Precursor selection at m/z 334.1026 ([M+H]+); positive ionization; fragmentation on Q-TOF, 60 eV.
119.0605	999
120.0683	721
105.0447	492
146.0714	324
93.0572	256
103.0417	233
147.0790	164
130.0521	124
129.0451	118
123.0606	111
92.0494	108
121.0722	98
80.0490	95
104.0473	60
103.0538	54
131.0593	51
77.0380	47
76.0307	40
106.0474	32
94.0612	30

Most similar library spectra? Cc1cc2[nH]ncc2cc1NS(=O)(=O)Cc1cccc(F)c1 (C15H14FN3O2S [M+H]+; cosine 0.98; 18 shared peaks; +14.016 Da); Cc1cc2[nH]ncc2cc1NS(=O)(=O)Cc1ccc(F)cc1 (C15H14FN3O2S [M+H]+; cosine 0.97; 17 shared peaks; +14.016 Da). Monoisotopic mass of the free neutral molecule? 333.0947. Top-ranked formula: C16H16FN3O2S. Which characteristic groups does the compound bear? aniline nitrogen, sulfonamide, benzene ring, pyrazole, aryl fluoride. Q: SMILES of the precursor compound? Cc1ccc(CS(=O)(=O)Nc2cc3cn[nH]c3cc2C)cc1F.
